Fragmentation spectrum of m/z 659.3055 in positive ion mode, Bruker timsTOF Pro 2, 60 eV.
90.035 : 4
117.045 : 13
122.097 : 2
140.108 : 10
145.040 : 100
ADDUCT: [2M+H]+
FORMULA: C16H19N5O3
FRAGMENTS: 140.108 C8H14NO+; 90.035 C6H4N+
RDBE: 10
SMILES: O=C(O)CCC1CCCCN1C(=O)c1cccc(-n2cnnn2)c1
